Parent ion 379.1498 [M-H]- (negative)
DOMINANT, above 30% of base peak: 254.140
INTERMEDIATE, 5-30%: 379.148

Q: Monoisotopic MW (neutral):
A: 380.1572
Q: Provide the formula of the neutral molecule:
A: C17H19F3N6O
Q: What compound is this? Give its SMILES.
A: FC(F)(F)CNC(=O)N1CC(CC)C(c2cnc3cnc4[nH]ccc4n23)C1
Q: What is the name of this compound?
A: Upadacitinib
Q: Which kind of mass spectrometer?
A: Orbitrap ID-X
Q: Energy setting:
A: NCE 30%
